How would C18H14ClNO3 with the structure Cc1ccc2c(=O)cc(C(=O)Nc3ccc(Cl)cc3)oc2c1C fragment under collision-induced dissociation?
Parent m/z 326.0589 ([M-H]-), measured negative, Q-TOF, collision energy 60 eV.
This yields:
129.071|22
130.042|5
131.050|6
145.066|11
158.038|19
171.043|14
172.053|44
173.060|100
